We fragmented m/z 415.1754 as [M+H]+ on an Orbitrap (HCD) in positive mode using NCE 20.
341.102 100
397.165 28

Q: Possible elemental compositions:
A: C14H28FN4O7P (+0.4 ppm), C23H26O7 (+0.7 ppm), C20H27FO8 (-2.1 ppm), C16H32ClFN4OS2 (-2.1 ppm), C12H19F5N10O (+4.3 ppm); 75 CHNOPSFCl formulas within 5 ppm
Q: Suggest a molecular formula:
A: C23H26O7
Q: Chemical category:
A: Benzopyrans
Q: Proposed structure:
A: c12c(O)c(CC=C(C)C)c(O)cc1oc1cc(O)c(O)c(CCC(C)(C)O)c1c2=O
Q: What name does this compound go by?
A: Garcinone C
Q: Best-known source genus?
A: Garcinia
